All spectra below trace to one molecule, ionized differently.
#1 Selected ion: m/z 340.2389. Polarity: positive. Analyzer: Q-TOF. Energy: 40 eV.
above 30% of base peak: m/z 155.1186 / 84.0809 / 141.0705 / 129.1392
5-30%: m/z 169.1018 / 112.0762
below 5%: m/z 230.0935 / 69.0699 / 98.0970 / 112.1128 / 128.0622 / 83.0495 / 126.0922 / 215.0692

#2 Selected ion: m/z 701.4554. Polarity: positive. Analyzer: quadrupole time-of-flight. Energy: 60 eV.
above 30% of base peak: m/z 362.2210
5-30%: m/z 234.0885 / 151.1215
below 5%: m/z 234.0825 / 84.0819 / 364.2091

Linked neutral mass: 339.2316 from 340.2389 as [M+H]+; 339.2331 from 701.4554 as [2M+Na]+
{"formula": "C21H29N3O", "fragments": "from the [M+H]+ precursor, 169.1018 C13H13+, 155.1186 C8H15N2O+, 141.0705 C11H9+, 129.1392 C7H17N2+, 84.0809 C5H10N+", "smiles": "CC(Cc1ccc2ccccc2c1)NC(=O)N1CCC(CN(C)C)C1", "name": "3-[(dimethylamino)methyl]-N-[1-(naphthalen-2-yl)propan-2-yl]pyrrolidine-1-carboxamide"}
